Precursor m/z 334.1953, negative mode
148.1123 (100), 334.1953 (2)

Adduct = [M-H]-
Candidate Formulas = C10H25N9O4 (-1.1 ppm), C15H27F2N3O3 (+1.6 ppm), C18H29N3OS (-1.7 ppm), C20H30ClNO (+2.9 ppm); 9 CHNOPSFCl formulas within 5 ppm
Formula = C18H29N3OS
Precursor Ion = C18H28N3OS-
Groups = tertiary amine, aniline nitrogen, benzene ring, morpholine
Smiles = c1(CCCC)ccc(NC(=S)NCCCN2CCOCC2)cc1
Instrument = Orbitrap ID-X
Collision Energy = NCE 30%
